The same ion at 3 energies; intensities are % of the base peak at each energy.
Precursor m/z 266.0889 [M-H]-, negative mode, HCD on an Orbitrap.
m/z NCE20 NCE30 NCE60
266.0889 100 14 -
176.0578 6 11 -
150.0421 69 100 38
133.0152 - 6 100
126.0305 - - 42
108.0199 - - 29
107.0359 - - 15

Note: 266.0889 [C10H12N5O4-] is the top peak at low CE, replaced by 133.0152 [C5HN4O-] once the energy is high.
Q: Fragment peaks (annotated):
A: 176.0578 C7H6N5O-; 150.0421 C5H4N5O-; 133.0152 C5HN4O-; 107.0359 C4H3N4-
Q: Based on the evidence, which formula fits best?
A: C10H13N5O4
Q: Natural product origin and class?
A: Carbohydrates; Nucleosides
Q: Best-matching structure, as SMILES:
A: Nc1nc(=O)c2ncn(C3CC(O)C(CO)O3)c2[nH]1
Q: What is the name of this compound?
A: Deoxyguanosine
